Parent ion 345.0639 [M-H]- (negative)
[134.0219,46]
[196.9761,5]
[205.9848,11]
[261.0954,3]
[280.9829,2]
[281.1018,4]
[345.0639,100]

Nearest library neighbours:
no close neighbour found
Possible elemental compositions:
C13H13F3N4O2S (+0.1 ppm), C15H19FO4S2 (+0.9 ppm), C10H14N6O6S (+4.7 ppm); 53 CHNOPSFCl formulas within 5 ppm
Predicted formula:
C13H13F3N4O2S
Major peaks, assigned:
134.0219 C5H3F3N-
Which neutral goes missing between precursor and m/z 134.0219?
C8H9N3O2S
Detected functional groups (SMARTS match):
sulfonamide, pyrimidine, trifluoromethyl
What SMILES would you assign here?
O=S(=O)(Nc1cnc(CC2CC2)nc1)c1c[nH]c(C(F)(F)F)c1
Instrument:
Orbitrap ID-X
Which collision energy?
20% (normalized)
